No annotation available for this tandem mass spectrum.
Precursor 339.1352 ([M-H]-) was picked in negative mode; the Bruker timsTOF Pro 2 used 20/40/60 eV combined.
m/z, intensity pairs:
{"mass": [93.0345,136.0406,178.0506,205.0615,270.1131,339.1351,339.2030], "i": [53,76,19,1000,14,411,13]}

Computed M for [M-H]-: 339.1352 + 1.0073 = 340.1425
Accurate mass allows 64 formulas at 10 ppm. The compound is C19H20N2O4 (+0.5 ppm, 11 rings plus double bonds).
Observed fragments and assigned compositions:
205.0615 C10H9N2O3-, loss of C9H10O
136.0406 C7H6NO2-, loss of C12H13NO2
93.0345 C6H5O-, loss of C13H14N2O3
Bond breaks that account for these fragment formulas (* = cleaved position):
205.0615 *NC(=O)c1ccc2c(c1)C(=O)NCCO2
Formula C19H20N2O4 - structure OCC(Cc1ccccc1)NC(=O)c1ccc2c(c1)C(=O)NCCO2.
Any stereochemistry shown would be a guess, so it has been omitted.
